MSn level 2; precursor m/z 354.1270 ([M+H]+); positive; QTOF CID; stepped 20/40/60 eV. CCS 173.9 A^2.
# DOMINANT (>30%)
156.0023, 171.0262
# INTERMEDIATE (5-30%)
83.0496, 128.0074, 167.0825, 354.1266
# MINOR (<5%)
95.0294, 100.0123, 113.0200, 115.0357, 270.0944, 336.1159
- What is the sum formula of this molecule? C16H17F2N3O4
- Which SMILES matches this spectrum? COc1c(F)ccc(F)c1C(=O)NCC1CCOC1c1nc(C)no1
